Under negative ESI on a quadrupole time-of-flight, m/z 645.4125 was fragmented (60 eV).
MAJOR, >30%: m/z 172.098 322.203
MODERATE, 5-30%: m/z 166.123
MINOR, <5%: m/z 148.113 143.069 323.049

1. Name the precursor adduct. [2M-H]-
2. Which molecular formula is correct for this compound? C18H29NO4
3. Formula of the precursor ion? C36H57N2O8-
4. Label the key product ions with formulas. 322.203 C18H28NO4-, 172.098 C8H14NO3-, 166.123 C10H16NO-
5. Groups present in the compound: carboxylic acid, amide
6. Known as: 3-[2-(4,4-dimethylcyclohexylidene)acetamido]-2-(oxan-4-yl)propanoic acid
7. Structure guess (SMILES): CC1(C)CCC(=CC(=O)NCC(C(=O)O)C2CCOCC2)CC1
